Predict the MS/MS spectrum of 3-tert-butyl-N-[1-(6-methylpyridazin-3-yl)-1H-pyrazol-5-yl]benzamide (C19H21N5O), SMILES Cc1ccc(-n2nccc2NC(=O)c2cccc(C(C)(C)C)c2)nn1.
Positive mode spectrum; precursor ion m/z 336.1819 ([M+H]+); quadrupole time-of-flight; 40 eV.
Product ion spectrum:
161.097:100[C11H13O+] 133.102:26[C10H13+] 105.071:13 91.055:10
CCS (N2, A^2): 186.9
